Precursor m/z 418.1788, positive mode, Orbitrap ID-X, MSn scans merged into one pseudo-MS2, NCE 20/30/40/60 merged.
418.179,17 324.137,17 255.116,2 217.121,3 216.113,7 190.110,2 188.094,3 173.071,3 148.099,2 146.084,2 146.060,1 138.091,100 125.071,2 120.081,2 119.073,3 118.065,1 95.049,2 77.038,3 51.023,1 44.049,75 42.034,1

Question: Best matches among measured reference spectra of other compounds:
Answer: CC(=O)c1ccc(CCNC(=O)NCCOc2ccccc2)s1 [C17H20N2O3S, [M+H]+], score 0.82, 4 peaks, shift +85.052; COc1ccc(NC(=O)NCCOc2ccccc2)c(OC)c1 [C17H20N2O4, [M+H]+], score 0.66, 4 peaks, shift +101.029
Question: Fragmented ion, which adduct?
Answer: [M+H]+
Question: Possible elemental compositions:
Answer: C15H28N7O3PS (+0.8 ppm), C21H27N3O4S (-1.7 ppm), C19H21F2N7O2 (-2.3 ppm), C21H30ClF2NOS (+2.5 ppm), C22H23N7S (-4.9 ppm); 64 CHNOPSFCl formulas within 5 ppm
Question: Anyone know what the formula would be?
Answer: C21H27N3O4S
Question: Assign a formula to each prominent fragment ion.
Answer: 324.137 C15H22N3O3S+, 216.113 C12H14N3O+, 138.091 C8H12NO+, 44.049 C2H6N+
Question: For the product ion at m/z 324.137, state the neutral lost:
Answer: C6H6O
Question: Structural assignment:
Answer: C(=O)(NCCOc1ccccc1)Nc1ccc2c(c1)CN(S(=O)(=O)CCC)CC2
